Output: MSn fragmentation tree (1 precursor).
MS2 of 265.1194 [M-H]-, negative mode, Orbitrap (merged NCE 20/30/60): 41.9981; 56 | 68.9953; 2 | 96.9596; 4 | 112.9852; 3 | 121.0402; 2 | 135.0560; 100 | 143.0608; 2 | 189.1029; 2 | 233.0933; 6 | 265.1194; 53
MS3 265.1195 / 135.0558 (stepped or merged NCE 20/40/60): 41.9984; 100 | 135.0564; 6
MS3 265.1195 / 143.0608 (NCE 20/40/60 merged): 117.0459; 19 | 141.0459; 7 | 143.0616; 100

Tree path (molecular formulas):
C13H17N2O4-, minus C6H10O3 gives C7H7N2O-
C13H17N2O4-, minus C4H10O4 gives C9H7N2-
{"formula": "C13H18N2O4", "smiles": "COCC(C)(CC(=O)O)NC(=O)c1cccc(C)n1"}
